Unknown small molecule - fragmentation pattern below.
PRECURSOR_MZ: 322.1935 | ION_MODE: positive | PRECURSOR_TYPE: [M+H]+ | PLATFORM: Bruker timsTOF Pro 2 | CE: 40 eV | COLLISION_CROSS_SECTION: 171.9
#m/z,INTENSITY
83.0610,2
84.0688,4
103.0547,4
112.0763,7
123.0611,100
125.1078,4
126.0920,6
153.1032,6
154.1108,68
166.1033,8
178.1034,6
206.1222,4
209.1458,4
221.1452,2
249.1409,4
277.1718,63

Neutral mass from [M+H]+: 322.1935 - 1.0073 = 321.1862 Da.
19 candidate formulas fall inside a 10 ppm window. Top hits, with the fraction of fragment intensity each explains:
C17H24FN3O2 +3.0 ppm, 100%
C20H23N3O +6.6 ppm, 56%
C10H21F2N9O +7.8 ppm, 77%
The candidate C17H24FN3O2 wins on explained fragment intensity; error +3.0 ppm, RDBE 7.
Assign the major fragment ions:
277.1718 C16H22FN2O+, loss of formamide (or NH3 + CO) (CH3NO)
178.1034 C11H13FN+, loss of C6H12N2O2
166.1033 C10H13FN+, loss of C7H12N2O2
154.1108 C8H14N2O+, loss of C9H11FNO
126.0920 C7H12NO+, loss of C10H13FN2O
123.0611 C8H8F+, loss of C9H17N3O2
112.0763 C6H10NO+, loss of C11H15FN2O
Cleaved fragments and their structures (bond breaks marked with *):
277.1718 *C1(N2CCN(Cc3cc(C)ccc3F)CC2)CCOC1
154.1108 *N1CCN(C2(*)CCOC2)CC1
123.0611 *Cc1cc(C)ccc1F
This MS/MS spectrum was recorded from Cc1ccc(F)c(CN2CCN(C3(C(N)=O)CCOC3)CC2)c1, which has the formula C17H24FN3O2.
